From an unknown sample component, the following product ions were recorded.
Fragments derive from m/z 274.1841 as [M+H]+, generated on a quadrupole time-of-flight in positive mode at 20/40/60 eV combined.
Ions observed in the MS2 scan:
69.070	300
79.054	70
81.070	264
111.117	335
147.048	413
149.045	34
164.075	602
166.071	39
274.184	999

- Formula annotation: C14H27NO2S
- SMILES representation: CCC1CCCCC1NCC1CCS(=O)(=O)CC1
